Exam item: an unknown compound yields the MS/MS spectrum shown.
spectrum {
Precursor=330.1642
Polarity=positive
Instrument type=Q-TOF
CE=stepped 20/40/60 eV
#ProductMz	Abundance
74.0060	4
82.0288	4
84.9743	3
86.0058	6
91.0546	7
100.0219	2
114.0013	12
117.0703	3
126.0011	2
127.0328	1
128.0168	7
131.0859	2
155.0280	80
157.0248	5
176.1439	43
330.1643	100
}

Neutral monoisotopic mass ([M+H]+): 330.1642 - 1.0073 = 329.1569 Da
Taking C18H23N3OS from the 39 candidates at 10 ppm (+2.2 ppm error, RDBE 9).
Diagnostic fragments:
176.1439 C12H18N+, loss of C6H6N2OS
155.0280 C6H7N2OS+, loss of C12H17N
128.0168 C5H6NOS+, loss of C13H18N2
117.0703 C9H9+, loss of C9H15N3OS
91.0546 C7H7+, loss of C11H17N3OS; benzyl/tropylium
82.0288 C4H4NO+, loss of C14H20N2S
Fragments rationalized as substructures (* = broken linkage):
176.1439 *N1CCC(Cc2ccccc2)CC1
155.0280 *C(=O)c1c(C)nsc1NC
128.0168 *C(=O)c1c(C)nsc1*
91.0546 *Cc1ccccc1
This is 4-(4-benzylpiperidine-1-carbonyl)-N,3-dimethyl-1,2-thiazol-5-amine (C18H23N3OS): CNc1snc(C)c1C(=O)N1CCC(Cc2ccccc2)CC1
